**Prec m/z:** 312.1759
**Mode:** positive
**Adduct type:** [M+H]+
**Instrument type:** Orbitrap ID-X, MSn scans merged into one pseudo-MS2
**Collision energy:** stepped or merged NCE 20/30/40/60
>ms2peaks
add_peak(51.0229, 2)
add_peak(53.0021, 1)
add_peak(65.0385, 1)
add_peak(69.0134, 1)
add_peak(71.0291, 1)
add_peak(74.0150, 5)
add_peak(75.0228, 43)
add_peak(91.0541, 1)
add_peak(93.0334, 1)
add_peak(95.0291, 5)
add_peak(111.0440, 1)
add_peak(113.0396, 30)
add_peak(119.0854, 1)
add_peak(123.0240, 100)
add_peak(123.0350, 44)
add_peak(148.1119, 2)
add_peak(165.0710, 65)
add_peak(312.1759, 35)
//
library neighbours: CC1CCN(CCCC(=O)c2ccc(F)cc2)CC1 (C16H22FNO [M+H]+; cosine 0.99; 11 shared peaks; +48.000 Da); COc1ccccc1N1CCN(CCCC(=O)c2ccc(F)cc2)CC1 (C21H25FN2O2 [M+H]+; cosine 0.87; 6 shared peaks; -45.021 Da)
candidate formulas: C14H30ClNO2S (+0.1 ppm), C20H22FNO (+0.3 ppm), C12H24ClF2N5 (-0.7 ppm), C12H26FN3O3S (+2.4 ppm), C17H23F2NO2 (-3.4 ppm); 12 CHNOPSFCl formulas within 5 ppm
formula: C20H22FNO
smiles: N1(CCCC(=O)c2ccc(F)cc2)CCc2ccccc2CC1
name: 1-(4-fluorophenyl)-4-(1,2,4,5-tetrahydro-3H-3-benzazepin-3-yl)butan-1-one
